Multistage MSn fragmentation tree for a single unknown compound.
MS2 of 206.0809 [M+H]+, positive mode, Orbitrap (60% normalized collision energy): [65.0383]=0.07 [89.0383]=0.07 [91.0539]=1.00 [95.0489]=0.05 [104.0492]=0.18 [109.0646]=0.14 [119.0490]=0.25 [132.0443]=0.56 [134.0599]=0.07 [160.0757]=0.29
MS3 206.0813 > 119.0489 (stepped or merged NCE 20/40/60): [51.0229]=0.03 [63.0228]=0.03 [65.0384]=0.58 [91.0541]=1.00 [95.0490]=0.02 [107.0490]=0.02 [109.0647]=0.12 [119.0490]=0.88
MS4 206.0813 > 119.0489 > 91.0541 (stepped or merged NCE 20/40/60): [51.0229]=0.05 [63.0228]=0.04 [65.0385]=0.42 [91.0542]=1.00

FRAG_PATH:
C11H12NO3+ -(C3H5NO2)-> C8H7O+ -(CO)-> C7H7+
Q: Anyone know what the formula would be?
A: C11H11NO3
Q: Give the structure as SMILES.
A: CC(C(=O)O)N1Cc2ccccc2C1=O
